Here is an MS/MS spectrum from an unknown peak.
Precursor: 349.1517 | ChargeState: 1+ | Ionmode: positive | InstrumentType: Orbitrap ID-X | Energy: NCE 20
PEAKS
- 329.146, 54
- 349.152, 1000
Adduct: [M+H]+
Neutral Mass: 348.1449
Precursor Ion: C19H20F3N2O+
Formula: C19H19F3N2O
Groups: tertiary amine, benzene ring, pyridine, piperidine, trifluoromethyl
Smiles: C1C2CC(CN(Cc3cccc(C(F)(F)F)c3)C2)c2cccc(=O)n21
